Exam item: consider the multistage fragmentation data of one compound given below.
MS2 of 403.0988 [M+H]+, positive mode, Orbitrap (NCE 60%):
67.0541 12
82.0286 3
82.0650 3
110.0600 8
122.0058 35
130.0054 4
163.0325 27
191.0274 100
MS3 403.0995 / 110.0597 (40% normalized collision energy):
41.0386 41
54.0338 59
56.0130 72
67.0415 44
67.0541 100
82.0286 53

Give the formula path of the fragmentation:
C19H20ClN4O2S+, minus C13H12ClN3OS gives C6H8NO+
Q: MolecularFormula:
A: C19H19ClN4O2S
Q: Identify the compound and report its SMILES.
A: Cn1nc(-c2cccs2)cc1C(=O)N1CCCC(Oc2ccncc2Cl)C1
